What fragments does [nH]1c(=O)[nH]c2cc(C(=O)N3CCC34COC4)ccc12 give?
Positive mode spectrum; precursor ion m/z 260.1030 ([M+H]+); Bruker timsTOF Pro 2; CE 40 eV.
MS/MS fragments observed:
105.045 416 C6H5N2+
131.061 47
132.068 42
133.040 927 C7H5N2O+
147.056 433
159.056 129
160.051 603 C8H6N3O+
161.035 999 C8H5N2O2+
173.059 97
174.067 123 C9H8N3O+
202.061 656 C10H8N3O2+
232.073 41 C11H10N3O3+
